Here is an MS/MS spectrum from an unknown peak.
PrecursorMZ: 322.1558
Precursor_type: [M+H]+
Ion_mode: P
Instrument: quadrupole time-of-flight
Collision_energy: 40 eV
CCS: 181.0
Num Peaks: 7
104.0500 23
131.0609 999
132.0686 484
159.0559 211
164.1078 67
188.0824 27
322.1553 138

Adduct [M+H]+ -> M = 322.1558 - 1.0073 = 321.1485 Da
At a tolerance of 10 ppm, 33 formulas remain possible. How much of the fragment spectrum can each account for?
C16H20FN3O3 -1.1 ppm, 100%
C19H19N3O2 +2.5 ppm, 100%
C14H20ClN7 +5.1 ppm, 100%
On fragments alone C19H19N3O2 and C14H20ClN7 are a draw. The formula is C19H19N3O2 (+2.5 ppm, RDBE 12).
Going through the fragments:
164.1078 C10H14NO+, loss of C9H6N2O
159.0559 C9H7N2O+, loss of C10H13NO
132.0686 C8H8N2+, loss of C11H12NO2
131.0609 C8H7N2+, loss of C11H13NO2
Bond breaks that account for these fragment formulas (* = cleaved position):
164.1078 *N1CC(C)Oc2ccc(C)cc21
159.0559 *C(=O)Cc1c[nH]c2ncccc12
132.0686 *Cc1c[nH]c2ncccc12
131.0609 *Cc1c[nH]c2ncccc12
What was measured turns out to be Cc1ccc2c(c1)N(C(=O)Cc1c[nH]c3ncccc13)CC(C)O2, i.e. C19H19N3O2.
WARNING: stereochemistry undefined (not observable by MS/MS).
